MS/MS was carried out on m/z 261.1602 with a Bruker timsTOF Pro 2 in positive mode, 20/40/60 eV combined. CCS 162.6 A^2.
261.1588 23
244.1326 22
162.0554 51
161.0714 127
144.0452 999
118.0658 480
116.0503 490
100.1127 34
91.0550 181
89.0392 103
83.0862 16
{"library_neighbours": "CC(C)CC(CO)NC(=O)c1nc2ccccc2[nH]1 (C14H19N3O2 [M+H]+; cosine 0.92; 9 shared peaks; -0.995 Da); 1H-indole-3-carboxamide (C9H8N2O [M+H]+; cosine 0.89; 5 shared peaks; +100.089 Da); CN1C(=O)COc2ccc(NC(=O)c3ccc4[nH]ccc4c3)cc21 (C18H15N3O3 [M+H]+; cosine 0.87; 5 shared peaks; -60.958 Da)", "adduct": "[M+H]+", "formula": "C15H20N2O2", "smiles": "c1c[nH]c2ccc(C(=O)NC(C)(CO)C(C)C)cc12", "name": "N-(1-hydroxy-2,3-dimethylbutan-2-yl)-1H-indole-5-carboxamide"}
